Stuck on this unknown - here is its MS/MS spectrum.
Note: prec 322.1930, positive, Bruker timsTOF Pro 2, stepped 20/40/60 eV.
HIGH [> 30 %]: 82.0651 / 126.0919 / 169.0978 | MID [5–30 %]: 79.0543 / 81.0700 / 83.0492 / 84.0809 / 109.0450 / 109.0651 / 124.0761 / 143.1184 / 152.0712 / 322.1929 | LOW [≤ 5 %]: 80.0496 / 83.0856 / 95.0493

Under [M+H]+, neutral M equals 322.1930 - 1.0073 = 321.1857 Da.
Candidates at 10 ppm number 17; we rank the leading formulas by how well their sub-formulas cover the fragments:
C17H24FN3O2 +1.5 ppm, 100%
C14H25F2N3O3 -2.1 ppm, 93%
C12H27N5O3S +7.0 ppm, 93%
C14H28FN3O2S -9.0 ppm, 93%
C10H21F2N9O +6.3 ppm, 75%
With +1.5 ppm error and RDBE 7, C17H24FN3O2 fits the fragments better than the alternatives.
The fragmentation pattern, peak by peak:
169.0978 C8H13N2O2+, loss of C9H12FN
152.0712 C8H10NO2+, loss of C9H15FN2
143.1184 C7H15N2O+, loss of C10H10FNO
126.0919 C7H12NO+, loss of C10H13FN2O
84.0809 C5H10N+, loss of C12H15FN2O2; tetrahydropyridinium (piperidine type)
82.0651 C5H8N+, loss of C12H17FN2O2
81.0700 C6H9+, loss of C11H16FN3O2
These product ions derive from NC(=O)CC1CCN(C(=O)NCCCc2cccc(F)c2)CC1, molecular formula C17H24FN3O2.
